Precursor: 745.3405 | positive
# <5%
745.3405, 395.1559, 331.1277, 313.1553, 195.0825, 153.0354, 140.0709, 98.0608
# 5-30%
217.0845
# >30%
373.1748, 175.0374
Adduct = [2M+H]+
Formula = C18H23F3N2O3
Name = 2-(6-oxopiperidin-2-yl)-N-{[4-(propan-2-yloxy)-2-(trifluoromethyl)phenyl]methyl}acetamide
Smiles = CC(C)Oc1ccc(CNC(=O)CC2CCCC(=O)N2)c(C(F)(F)F)c1
Instrument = Bruker timsTOF Pro 2
Collision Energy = 20/40/60 eV combined
Ccs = 264.2
